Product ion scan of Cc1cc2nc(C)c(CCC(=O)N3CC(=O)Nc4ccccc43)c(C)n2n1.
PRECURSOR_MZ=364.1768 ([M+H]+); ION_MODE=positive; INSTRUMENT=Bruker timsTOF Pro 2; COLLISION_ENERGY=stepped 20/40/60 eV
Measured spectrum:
106.066=3% [C7H8N+] 119.061=3% [C7H7N2+] 133.077=5% [C8H9N2+] 147.056=3% [C8H7N2O+] 147.093=3% [C9H11N2+] 160.088=3% [C9H10N3+] 174.103=63% [C10H12N3+] 188.119=3% [C11H14N3+] 216.114=11% [C12H14N3O+] 364.178=100% [C20H22N5O2+]
